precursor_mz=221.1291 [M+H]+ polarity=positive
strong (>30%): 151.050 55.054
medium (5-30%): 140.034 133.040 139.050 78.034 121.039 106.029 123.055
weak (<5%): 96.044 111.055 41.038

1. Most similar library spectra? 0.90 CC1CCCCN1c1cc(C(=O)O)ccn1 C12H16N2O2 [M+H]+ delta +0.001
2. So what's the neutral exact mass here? 220.1212
3. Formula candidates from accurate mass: C9H17FN2O3 (-2.3 ppm), C12H16N2O2 (+2.9 ppm), C10H21O3P (-4.6 ppm)
4. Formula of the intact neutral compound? C12H16N2O2
5. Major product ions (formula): 151.050 C7H7N2O2+, 133.040 C7H5N2O+, 55.054 C4H7+
6. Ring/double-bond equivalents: 6
7. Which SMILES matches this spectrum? O=C(O)c1ccc(N2CCCCCC2)nc1
8. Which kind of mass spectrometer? Orbitrap ID-X
9. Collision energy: 60% (normalized)
